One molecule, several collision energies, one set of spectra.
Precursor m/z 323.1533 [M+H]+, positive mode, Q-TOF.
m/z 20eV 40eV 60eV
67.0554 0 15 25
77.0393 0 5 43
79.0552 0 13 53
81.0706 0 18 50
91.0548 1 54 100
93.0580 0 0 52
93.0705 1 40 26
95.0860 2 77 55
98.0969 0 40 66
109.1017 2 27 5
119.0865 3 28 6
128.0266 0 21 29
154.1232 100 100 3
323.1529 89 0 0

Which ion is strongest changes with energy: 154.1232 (C9H16NO+) at the low end, 91.0548 (C7H7+) at the high end.
{"fragments": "154.1232 C9H16NO+, 128.0266 C6H7ClN+, 119.0865 C9H11+, 109.1017 C8H13+, 98.0969 C6H12N+, 95.0860 C7H11+, 93.0705 C7H9+, 93.0580 C6H7N+", "formula": "C17H23ClN2O2", "smiles": "O=C(CCN1CCCCC1C1(O)CC1)Nc1ccccc1Cl"}
